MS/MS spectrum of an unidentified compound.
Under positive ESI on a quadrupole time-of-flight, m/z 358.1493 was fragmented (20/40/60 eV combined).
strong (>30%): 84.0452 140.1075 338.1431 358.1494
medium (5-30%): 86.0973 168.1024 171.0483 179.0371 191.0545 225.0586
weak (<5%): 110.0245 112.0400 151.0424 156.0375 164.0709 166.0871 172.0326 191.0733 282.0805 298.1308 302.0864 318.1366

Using [M+H]+, the arithmetic 358.1493 - 1.0073 gives 357.1420 Da for M.
65 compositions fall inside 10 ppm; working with C15H18F3N5O2 (+2.1 ppm; RDBE 8).
Annotated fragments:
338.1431 C15H18F2N5O2+, loss of hydrogen fluoride (FH)
282.0805 C11H10F2N5O2+, loss of C4H9F
225.0586 C9H7F2N4O+, loss of C6H12FNO
191.0545 C6H6F3N4+, loss of C9H13NO2
140.1075 C8H14NO+, loss of C7H5F3N4O
86.0973 C5H12N+, loss of C10H7F3N4O2
84.0452 C4H6NO+, loss of C11H13F3N4O
Cleavage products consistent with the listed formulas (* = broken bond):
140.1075 *C1CC(=O)N(CC(C)C)C1
86.0973 *CN(*)CC(C)C
84.0452 *C1CC(=O)N(*)C1
Formula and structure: C15H18F3N5O2; c1c(-c2noc(C3CC(=O)N(CC(C)C)C3)n2)c(C(F)(F)F)nn1C
